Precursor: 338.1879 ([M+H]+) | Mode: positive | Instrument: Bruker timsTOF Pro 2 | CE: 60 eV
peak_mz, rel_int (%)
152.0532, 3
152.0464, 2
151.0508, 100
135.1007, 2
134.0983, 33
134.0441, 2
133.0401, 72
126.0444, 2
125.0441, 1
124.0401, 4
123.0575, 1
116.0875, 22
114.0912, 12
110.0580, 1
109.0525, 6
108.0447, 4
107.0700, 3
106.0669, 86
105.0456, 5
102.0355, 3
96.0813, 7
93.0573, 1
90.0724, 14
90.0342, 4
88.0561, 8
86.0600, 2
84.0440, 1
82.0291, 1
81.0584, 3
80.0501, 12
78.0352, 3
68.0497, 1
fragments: 134.0983 C6H13FNO+; 133.0401 C7H5N2O+; 106.0669 C4H9FNO+
formula: C17H24FN3O3
rdbe: 7
groups: urea; pyridine
smiles: O=C(NCc1ccnc(OC2CCC2)c1)N1CCCOC(CF)C1
name: N-[(2-cyclobutoxypyridin-4-yl)methyl]-2-(fluoromethyl)-1,4-oxazepane-4-carboxamide
